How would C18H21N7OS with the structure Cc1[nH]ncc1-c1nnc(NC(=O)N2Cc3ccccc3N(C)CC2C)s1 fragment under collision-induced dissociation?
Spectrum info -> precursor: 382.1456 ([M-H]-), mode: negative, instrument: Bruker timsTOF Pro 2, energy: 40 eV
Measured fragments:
high (30-100%): 243.1256
mid (5-30%): 106.0415 175.1235 [C11H15N2-] 180.0348 [C6H6N5S-] 206.0142 [C7H4N5OS-] 382.1460 [C18H20N7OS-]
low (0-5%): 124.0509
